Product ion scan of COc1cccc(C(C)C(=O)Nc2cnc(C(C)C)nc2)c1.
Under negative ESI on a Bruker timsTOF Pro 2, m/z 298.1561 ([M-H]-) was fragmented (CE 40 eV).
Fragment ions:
strong (>30%): 136.089 119.050 121.064
medium (5-30%): 120.057 164.083
weak (<5%): 162.067 147.045
